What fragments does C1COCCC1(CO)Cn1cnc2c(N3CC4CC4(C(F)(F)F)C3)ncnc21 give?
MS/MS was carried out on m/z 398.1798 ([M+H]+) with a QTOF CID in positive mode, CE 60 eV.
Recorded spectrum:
#mass	Intensity %
81.070	14.4
112.056	10.7
115.036	13.7
119.036	23.3
136.062	15.1
148.062	29.7
160.062	57.5
174.078	15.6
210.078	37.7
230.084	85.1
250.091	30.2
270.097	100.0
